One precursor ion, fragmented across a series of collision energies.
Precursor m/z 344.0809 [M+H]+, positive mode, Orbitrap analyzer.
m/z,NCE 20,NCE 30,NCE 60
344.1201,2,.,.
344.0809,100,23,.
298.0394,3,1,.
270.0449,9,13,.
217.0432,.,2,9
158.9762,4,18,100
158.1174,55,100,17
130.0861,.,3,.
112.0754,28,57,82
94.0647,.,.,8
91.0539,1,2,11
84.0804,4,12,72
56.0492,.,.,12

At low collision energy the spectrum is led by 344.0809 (C16H20Cl2NO3+); at high energy, 158.9762 (C7H5Cl2+) takes over.
Annotated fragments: 270.0449 C13H14Cl2NO+, 158.9762 C7H5Cl2+, 158.1174 C8H16NO2+, 112.0754 C6H10NO+, 91.0539 C7H7+, 84.0804 C5H10N+, 56.0492 C3H6N+
Which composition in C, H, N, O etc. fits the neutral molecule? C16H19Cl2NO3
Output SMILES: CCOC(=O)C1CCN(C(=O)Cc2ccc(Cl)c(Cl)c2)CC1
